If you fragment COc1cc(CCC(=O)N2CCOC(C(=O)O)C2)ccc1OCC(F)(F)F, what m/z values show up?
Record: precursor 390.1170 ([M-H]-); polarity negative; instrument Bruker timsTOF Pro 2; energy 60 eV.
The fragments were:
# +++ above 30% of base peak
130.0508 [C5H8NO3-]
# ++ 5-30%
134.0368 [C8H6O2-], 121.0295 [C7H5O2-]
# + below 5%
161.0252
